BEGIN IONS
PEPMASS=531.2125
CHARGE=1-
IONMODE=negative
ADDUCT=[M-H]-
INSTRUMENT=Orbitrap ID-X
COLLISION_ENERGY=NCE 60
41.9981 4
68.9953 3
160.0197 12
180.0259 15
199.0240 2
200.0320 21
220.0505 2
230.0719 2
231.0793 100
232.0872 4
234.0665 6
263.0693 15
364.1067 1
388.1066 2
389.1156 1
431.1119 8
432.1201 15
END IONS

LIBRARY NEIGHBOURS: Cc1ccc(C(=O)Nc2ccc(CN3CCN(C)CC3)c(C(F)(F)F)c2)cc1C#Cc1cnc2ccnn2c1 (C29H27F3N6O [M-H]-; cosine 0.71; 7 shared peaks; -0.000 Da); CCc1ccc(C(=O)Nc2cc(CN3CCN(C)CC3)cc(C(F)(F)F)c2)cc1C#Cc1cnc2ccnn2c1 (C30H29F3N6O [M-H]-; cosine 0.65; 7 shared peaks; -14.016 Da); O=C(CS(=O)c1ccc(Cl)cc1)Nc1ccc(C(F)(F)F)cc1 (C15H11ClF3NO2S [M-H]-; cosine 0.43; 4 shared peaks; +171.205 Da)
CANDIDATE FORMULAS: C29H27F3N6O (-0.1 ppm), C22H37Cl2F3N4O3 (+0.6 ppm), C21H29ClF4N10 (-0.7 ppm), C17H36F4N4O8S (+1.5 ppm), C15H33FN10O8S (+1.9 ppm); 199 CHNOPSFCl formulas within 5 ppm
FORMULA: C29H27F3N6O
SMILES: Cc1ccc(C(=O)Nc2ccc(CN3CCN(C)CC3)c(C(F)(F)F)c2)cc1C#Cc1cnc2[nH]ncc2c1
